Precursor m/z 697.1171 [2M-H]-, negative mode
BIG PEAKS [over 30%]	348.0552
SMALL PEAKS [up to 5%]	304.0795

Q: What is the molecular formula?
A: C16H15NO6S
Q: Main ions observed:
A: 348.0552 C16H14NO6S-
Q: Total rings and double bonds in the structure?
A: 10
Q: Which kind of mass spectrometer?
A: Bruker timsTOF Pro 2
Q: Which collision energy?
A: 20 eV
Q: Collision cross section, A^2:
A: 242.3
